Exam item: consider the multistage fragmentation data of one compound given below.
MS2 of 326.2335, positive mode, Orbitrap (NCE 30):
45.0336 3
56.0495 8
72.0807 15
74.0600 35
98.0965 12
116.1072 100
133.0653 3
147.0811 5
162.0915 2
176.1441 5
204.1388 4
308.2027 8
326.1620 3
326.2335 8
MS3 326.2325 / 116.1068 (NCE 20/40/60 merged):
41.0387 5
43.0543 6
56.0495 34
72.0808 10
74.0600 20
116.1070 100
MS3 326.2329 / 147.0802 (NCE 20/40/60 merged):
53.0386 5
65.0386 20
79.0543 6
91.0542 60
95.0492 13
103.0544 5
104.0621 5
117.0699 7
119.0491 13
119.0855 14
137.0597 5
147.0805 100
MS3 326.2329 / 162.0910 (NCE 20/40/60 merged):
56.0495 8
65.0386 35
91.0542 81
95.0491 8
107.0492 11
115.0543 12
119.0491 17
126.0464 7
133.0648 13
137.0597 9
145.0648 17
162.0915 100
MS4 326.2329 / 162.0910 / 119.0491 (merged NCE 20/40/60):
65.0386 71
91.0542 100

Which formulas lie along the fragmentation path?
C18H32NO4+, minus C12H18O3 gives C6H14NO+
C18H32NO4+, minus C8H21NO3 gives C10H11O+
C18H32NO4+, minus C8H20O3 gives C10H12NO+, minus C2H5N gives C8H7O+
ADDUCT: [M+H]+
FORMULA: C18H31NO4
SMILES: CC(C)NCC(O)COc1ccc(COCCOC(C)C)cc1
NAME: Bisoprolol
